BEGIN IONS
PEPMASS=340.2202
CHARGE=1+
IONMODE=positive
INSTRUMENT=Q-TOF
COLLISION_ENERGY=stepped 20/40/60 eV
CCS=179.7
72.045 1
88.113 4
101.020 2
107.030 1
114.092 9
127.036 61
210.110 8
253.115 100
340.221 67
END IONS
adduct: [M+H]+
neutral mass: 339.2122
precursor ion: C18H28F2N3O+
fragments: 253.115 C13H15F2N2O+; 210.110 C12H14F2N+; 127.036 C7H5F2+; 114.092 C6H12NO+; 88.113 C5H14N+
formula: C18H27F2N3O
rdbe: 6
groups: tertiary amine, urea, benzene ring, piperidine, aryl fluoride
smiles: C(=O)(NC1CCN(Cc2ccc(F)c(F)c2)CC1)N(CC)CCC
